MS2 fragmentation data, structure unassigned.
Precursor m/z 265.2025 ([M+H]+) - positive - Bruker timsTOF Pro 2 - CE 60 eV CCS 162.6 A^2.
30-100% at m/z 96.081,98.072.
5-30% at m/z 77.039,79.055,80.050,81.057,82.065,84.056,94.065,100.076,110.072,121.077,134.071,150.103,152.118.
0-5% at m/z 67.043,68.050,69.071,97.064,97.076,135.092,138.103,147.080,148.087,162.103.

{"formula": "C14H24N4O", "smiles": "CC(C)=CCN1CCCC(O)(Cc2nncn2C)C1"}
